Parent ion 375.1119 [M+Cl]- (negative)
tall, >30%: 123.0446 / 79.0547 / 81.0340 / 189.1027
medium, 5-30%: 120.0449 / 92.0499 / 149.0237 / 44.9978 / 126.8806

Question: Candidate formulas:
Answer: C19H20N2O4 (+0.6 ppm), C15H24F3O3P (+2.9 ppm), C12H17F5N6 (-2.9 ppm), C20H16N6 (-3.4 ppm), C14H29ClN2OS2 (+4.5 ppm); 30 CHNOPSFCl formulas within 5 ppm
Question: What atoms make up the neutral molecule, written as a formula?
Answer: C19H20N2O4
Question: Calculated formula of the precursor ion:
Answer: C19H20ClN2O4-
Question: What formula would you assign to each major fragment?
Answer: 189.1027 C11H13N2O-; 123.0446 C7H7O2-; 120.0449 C7H6NO-; 92.0499 C6H6N-; 81.0340 C5H5O-; 79.0547 C6H7-
Question: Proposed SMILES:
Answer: Cc1cc(=O)oc(C)c1C(=O)Nc1ccccc1C(=O)N1CCCC1
Question: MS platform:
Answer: Orbitrap ID-X
Question: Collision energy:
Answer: NCE 60%
